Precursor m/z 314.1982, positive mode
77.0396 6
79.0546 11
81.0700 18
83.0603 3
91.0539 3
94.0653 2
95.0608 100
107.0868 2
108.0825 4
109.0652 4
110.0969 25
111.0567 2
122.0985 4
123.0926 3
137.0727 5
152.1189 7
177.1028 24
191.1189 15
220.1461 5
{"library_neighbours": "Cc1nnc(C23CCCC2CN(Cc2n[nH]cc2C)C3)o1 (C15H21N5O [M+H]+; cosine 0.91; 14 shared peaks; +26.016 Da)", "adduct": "[M+H]+", "formula": "C17H23N5O", "smiles": "Cc1n[nH]cc1CN1CC2CCCC2(c2nnc(C3CC3)o2)C1", "instrument": "Bruker timsTOF Pro 2", "collision_energy": "60 eV", "ccs": "179.7"}
